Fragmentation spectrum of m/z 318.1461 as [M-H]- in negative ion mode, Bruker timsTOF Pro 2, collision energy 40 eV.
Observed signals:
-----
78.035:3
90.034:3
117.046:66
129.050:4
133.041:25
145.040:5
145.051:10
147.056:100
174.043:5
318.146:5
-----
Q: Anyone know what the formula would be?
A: C16H21N3O4
Q: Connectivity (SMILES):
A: CC1CN(CC(=O)N2CC(=O)Nc3ccccc32)CC(CO)O1
Q: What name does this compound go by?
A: 4-{2-[2-(hydroxymethyl)-6-methylmorpholin-4-yl]acetyl}-1,2,3,4-tetrahydroquinoxalin-2-one
